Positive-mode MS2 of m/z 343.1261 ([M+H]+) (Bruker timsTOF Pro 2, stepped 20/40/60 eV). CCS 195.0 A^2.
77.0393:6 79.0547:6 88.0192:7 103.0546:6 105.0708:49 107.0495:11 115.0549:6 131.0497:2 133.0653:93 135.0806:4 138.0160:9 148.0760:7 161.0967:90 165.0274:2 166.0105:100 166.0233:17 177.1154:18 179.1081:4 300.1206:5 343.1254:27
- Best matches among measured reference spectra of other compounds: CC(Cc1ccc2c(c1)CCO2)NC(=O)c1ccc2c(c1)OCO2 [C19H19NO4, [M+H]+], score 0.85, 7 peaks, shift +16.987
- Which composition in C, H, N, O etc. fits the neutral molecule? C19H16F2N2O2
- MS2 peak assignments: 166.0233 C9H4F2O+, 166.0105 C8H2F2NO+, 148.0760 C9H10NO+, 138.0160 C7H2F2N+, 133.0653 C9H9O+, 107.0495 C7H7O+, 103.0546 C8H7+, 79.0547 C6H7+
- What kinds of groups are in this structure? amide; nitrile; benzene ring; aryl fluoride
- Output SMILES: CCOc1ccc(C2CC2NC(=O)c2c(F)cc(C#N)cc2F)cc1
